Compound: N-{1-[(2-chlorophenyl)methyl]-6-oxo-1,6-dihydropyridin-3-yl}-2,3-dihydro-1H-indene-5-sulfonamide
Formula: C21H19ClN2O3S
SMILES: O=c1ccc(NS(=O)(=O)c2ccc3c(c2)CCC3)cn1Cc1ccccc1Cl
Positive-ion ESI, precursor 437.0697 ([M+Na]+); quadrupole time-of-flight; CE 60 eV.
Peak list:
[125.016, 1000] [C7H6Cl+]
[89.039, 73] [C7H5+]
[100.999, 22]
[77.039, 20] [C6H5+]
Collision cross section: 209.8
